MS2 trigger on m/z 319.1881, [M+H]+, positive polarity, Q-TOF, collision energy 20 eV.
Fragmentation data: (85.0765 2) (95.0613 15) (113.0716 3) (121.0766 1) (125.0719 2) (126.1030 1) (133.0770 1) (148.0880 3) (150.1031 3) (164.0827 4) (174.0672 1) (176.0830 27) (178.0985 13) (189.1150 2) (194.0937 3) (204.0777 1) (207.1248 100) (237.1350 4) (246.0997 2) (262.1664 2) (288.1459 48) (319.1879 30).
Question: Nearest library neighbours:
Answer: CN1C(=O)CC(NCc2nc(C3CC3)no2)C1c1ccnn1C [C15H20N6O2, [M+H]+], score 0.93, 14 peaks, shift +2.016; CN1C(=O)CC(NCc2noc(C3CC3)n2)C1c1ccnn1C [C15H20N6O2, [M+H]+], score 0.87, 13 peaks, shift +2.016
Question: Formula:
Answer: C15H22N6O2
Question: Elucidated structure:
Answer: CCCc1noc(CNC2CC(=O)N(C)C2c2ccnn2C)n1
